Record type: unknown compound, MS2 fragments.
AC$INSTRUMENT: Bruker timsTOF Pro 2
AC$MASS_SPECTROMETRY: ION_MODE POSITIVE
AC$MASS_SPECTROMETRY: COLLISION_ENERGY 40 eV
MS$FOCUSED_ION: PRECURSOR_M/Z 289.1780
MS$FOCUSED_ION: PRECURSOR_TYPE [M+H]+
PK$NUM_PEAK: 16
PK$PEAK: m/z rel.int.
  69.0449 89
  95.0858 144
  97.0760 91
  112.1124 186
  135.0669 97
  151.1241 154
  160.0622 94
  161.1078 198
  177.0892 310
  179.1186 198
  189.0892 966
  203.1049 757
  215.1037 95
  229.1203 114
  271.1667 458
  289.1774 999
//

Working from [M+H]+: M = 289.1780 - 1.0073 = 288.1707 Da.
Mass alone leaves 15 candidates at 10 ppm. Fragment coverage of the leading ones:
C16H23F3O +2.2 ppm, 72%
C12H25N4O2P -2.7 ppm, 90%
C14H20N6O +3.0 ppm, 100%
C13H25ClN4O -3.4 ppm, 83%
C13H24N2O5 +7.6 ppm, 90%
Best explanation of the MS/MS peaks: C14H20N6O (+3.0 ppm, RDBE 8).
The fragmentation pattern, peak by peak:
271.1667 C14H19N6+, loss of water (H2O)
229.1203 C11H13N6+, loss of C3H8O
215.1037 C10H11N6+, loss of C4H10O
203.1049 C9H11N6+, loss of C5H10O
189.0892 C8H9N6+, loss of C6H12O
177.0892 C7H9N6+, loss of C7H12O
135.0669 C6H7N4+, loss of C8H14N2O
112.1124 C7H14N+, loss of C7H7N5O
95.0858 C7H11+, loss of C7H10N6O
Annotation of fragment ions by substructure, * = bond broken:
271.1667 *CC1CCCCN(c2cc(-n3cccn3)nc(N)n2)C1
177.0892 *N(*)c1cc(-n2cccn2)nc(N)n1
112.1124 *CC1CCCCN(*)C1
Structure: Nc1nc(N2CCCCC(CO)C2)cc(-n2cccn2)n1 (C14H20N6O).
